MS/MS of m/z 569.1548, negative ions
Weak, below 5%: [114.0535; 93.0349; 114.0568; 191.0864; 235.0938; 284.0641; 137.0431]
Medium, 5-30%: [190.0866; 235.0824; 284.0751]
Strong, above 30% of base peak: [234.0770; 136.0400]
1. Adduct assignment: [2M-H]-
2. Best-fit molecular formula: C13H13F2NO4
3. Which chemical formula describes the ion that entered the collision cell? C26H25F4N2O8-
4. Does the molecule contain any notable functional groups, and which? carboxylic acid; amide; benzene ring
5. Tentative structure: O=C(NCC1(C(=O)O)CC1)c1ccccc1OC(F)F
6. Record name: 1-({[2-(difluoromethoxy)phenyl]formamido}methyl)cyclopropane-1-carboxylic acid
7. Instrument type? Bruker timsTOF Pro 2
8. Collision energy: 60 eV
9. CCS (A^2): 277.6
